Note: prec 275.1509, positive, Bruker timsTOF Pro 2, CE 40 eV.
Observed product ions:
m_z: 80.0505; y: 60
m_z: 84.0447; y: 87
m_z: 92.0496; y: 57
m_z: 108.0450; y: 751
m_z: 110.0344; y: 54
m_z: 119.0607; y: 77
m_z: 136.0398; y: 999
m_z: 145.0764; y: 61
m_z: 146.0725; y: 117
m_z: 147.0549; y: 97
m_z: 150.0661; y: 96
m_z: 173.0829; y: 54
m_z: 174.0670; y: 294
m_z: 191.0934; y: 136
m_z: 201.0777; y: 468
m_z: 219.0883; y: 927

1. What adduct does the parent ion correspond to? [M+H]+
2. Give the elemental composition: C14H18N4O2
3. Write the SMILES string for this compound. n1c(C)cc(C(=O)Nc2cnn(C(C)(C)C)c2)cc1O
4. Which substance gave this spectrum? N-(1-tert-butyl-1H-pyrazol-4-yl)-2-hydroxy-6-methylpyridine-4-carboxamide
